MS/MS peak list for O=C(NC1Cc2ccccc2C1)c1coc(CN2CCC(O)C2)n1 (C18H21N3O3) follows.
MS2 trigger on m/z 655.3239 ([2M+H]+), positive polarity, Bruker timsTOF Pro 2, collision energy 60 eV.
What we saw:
82.0651 5
100.0765 100
310.1567 7
328.1662 13
CCS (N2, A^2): 241.8
